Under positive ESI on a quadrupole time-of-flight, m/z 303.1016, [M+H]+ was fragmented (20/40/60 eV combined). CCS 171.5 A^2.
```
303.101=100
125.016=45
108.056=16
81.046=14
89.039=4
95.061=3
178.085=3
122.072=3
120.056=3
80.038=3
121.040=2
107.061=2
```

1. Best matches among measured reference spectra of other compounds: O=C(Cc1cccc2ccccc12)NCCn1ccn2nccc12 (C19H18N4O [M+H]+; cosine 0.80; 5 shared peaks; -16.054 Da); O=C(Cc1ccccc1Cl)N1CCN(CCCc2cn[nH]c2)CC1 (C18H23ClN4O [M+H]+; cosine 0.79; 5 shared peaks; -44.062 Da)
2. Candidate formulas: C12H24ClFOS2 (+0.7 ppm), C15H15ClN4O (+2.9 ppm), C14H15N4O2P (+3.5 ppm); 56 CHNOPSFCl formulas within 10 ppm
3. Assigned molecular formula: C15H15ClN4O
4. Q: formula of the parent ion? C15H16ClN4O+
5. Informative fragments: 125.016 = chlorobenzyl
6. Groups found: lactam; benzene ring; piperazine; aryl chloride
7. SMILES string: O=C1CN(c2cnccn2)CCN1Cc1ccc(Cl)cc1
8. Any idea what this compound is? 1-[(4-chlorophenyl)methyl]-4-(pyrazin-2-yl)piperazin-2-one
